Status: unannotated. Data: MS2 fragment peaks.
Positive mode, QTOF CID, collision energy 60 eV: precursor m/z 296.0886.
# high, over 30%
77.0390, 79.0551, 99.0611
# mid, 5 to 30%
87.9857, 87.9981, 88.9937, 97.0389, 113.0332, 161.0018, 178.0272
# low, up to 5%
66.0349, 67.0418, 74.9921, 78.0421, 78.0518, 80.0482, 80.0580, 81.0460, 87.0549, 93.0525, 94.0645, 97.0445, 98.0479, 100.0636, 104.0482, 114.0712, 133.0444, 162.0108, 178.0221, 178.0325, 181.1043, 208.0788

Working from [M+H]+: M = 296.0886 - 1.0073 = 295.0813 Da.
Note: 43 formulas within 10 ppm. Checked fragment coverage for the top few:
C8H9F4N7O +2.9 ppm, 88%
C10H15F2N3O3S +3.7 ppm, 96%
C10H18FN3O2S2 -3.8 ppm, 91%
C13H14FN3O2S +7.6 ppm, 95%
Note: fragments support C10H15F2N3O3S best. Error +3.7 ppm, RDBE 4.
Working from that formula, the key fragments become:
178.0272 C4H8N3O3S+, loss of C6H8F2
161.0018 C4H5N2O3S+, loss of C6H11F2N
99.0611 C6H8F+, loss of C4H8FN3O3S
97.0389 C4H5N2O+, loss of C6H11F2NO2S
88.9937 C2H3NOS+, loss of C8H13F2N2O2
87.9857 C2H2NOS+, loss of C8H14F2N2O2
77.0390 C6H5+, loss of C4H11F2N3O3S
The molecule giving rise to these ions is Cc1onc(N)c1S(=O)(=O)NC1CCC(F)(F)CC1 (C10H15F2N3O3S).
